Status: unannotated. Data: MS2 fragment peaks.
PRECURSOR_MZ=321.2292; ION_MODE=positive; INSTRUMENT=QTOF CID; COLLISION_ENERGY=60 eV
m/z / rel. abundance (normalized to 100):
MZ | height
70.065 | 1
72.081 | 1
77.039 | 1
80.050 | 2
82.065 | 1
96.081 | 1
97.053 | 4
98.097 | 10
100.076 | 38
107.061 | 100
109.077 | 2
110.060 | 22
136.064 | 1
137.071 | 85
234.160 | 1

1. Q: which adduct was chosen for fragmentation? [M+H]+
2. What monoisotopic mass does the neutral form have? 320.2212
3. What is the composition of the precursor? C17H29N4O2+
4. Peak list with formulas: 137.071 C7H9N2O+, 110.060 C6H8NO+, 107.061 C6H7N2+, 100.076 C5H10NO+, 98.097 C6H12N+
5. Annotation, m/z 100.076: C5H10NO+
6. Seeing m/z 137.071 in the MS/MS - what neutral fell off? C10H20N2O
7. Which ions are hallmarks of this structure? 100.076 = methylene-morpholinium
8. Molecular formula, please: C17H28N4O2
9. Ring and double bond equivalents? 6
10. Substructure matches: tertiary amine, piperidine, morpholine, pyrazole
11. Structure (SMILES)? C1CC(CN2CCOCC2)CN(Cc2n[nH]c3c2COCC3)C1
